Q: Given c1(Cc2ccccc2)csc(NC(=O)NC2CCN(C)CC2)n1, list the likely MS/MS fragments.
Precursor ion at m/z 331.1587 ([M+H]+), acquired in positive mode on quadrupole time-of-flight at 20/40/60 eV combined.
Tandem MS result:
<mz>98.097 113.017 115.124 138.997 141.103 191.065 217.044 331.159</mz>
<intensity>20 20 17 42 100 68 44 10</intensity>
